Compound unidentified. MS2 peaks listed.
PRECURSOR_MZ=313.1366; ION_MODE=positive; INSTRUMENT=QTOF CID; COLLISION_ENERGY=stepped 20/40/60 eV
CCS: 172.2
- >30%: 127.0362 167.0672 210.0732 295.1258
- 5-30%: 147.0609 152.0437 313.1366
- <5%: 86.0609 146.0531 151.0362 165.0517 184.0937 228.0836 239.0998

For [M+H]+ the neutral molecule weighs 313.1366 - 1.0073 = 312.1293.
Elemental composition C15H18F2N2O3 (+2.5 ppm, RDBE 7), picked from 40 formulas within 10 ppm.
Given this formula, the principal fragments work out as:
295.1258 C15H17F2N2O2+, loss of water (H2O)
210.0732 C11H10F2NO+, loss of C4H9NO2
167.0672 C10H9F2+, loss of C5H10N2O3
152.0437 C9H6F2+, loss of C6H13N2O3
127.0362 C7H5F2+, loss of C8H14N2O3
Fragment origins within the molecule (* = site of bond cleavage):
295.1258 *C(=O)C(C)CNC(=O)N1CCc2c(F)cc(F)cc2C1C
210.0732 *C(=O)N1CCc2c(F)cc(F)cc2C1C
167.0672 *CCc1c(F)cc(F)cc1C(*)C
152.0437 *Cc1c(F)cc(F)cc1C(*)C
Spectrum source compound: N(CC(C)C(=O)O)C(=O)N1CCc2c(F)cc(F)cc2C1C, C15H18F2N2O3.
